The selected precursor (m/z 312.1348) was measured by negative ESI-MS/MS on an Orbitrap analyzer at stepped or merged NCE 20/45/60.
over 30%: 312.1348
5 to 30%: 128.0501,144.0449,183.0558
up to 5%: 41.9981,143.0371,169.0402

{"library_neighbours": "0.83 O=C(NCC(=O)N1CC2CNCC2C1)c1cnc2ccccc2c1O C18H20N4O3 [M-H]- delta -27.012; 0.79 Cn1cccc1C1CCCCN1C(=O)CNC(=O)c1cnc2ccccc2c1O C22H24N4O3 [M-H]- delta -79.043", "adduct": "[M-H]-", "neutral_mass": "313.1426", "formula": "C17H19N3O3", "fragments": "183.0558 C11H7N2O-, 144.0449 C9H6NO-, 128.0501 C9H6N-", "smiles": "c12ccccc1[nH]cc(C(=O)NCC(=O)N1CCC(C)C1)c2=O"}
